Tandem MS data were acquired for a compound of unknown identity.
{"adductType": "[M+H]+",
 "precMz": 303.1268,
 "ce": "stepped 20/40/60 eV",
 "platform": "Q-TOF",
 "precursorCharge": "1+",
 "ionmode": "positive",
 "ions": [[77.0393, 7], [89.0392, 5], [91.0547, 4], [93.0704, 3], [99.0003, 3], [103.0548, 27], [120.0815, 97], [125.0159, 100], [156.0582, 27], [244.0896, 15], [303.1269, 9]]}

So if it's [M+H]+, the molecule itself is 303.1268 - 1.0073 = 302.1195 Da.
39 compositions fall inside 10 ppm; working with C17H19ClN2O (+3.1 ppm; RDBE 9).
So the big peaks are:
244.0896 C15H15ClN+, loss of C2H5NO
156.0582 C8H11ClN+, loss of C9H9NO
125.0159 C7H6Cl+, loss of C10H14N2O; chlorobenzyl
120.0815 C8H10N+, loss of C9H10ClNO; phenylalanine immonium
103.0548 C8H7+, loss of C9H13ClN2O
Cleavage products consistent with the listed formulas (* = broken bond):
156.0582 *N(C)Cc1ccc(Cl)cc1
125.0159 *Cc1ccc(Cl)cc1
120.0815 *C(N)Cc1ccccc1
103.0548 *C(*)Cc1ccccc1
Taken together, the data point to CN(Cc1ccc(Cl)cc1)C(=O)C(N)Cc1ccccc1 (C17H19ClN2O).
